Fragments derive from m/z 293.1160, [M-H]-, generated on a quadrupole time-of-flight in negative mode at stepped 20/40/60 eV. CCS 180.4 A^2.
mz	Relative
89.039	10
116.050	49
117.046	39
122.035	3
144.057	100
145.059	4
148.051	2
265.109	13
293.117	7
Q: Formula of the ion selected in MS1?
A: C15H13N6O-
Q: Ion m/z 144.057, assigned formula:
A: C8H6N3-
Q: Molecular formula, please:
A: C15H14N6O
Q: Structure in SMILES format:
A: O=C(c1cc[nH]n1)N1CC(n2cc(-c3ccccc3)nn2)C1
